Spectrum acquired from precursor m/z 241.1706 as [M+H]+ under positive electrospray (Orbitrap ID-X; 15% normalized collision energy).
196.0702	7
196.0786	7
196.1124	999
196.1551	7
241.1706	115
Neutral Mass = 240.1626
Formula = C16H20N2
Fragments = 196.1124 C14H14N+
Class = Pheniramines
Groups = tertiary amine, benzene ring, pyridine
Smiles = CN(C)CCC(c1ccccc1)c1ccccn1
